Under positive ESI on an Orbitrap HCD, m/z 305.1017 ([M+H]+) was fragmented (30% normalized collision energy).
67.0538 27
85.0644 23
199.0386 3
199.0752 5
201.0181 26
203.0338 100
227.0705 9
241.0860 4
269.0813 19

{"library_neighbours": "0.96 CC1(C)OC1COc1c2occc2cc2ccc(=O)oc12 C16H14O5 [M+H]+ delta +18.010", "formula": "C16H16O6", "np_class": "Shikimates and Phenylpropanoids / Coumarins / Furocoumarins", "groups": "alcohol, benzene ring, furan", "name": "Heraclenol", "smiles": "CC(C)(O)C(O)COc1c2occc2cc2ccc(=O)oc12", "main_family": "Rutaceae"}
